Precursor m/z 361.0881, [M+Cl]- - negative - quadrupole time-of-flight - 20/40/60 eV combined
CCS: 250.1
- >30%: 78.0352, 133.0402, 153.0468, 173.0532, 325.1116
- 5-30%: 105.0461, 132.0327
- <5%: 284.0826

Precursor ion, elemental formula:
C14H16ClF2N4O3-
List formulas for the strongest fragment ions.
325.1116 C14H15F2N4O3-, 173.0532 C7H7F2N2O-, 153.0468 C7H6FN2O-, 133.0402 C7H5N2O-, 105.0461 C6H5N2-, 78.0352 C5H4N-
Neutral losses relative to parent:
ClH (hydrogen chloride) to 325.1116
What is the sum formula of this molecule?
C14H16F2N4O3
Annotated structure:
n1cccc(NC(=O)Nc2c(C)noc2CC)c1OCC(F)F
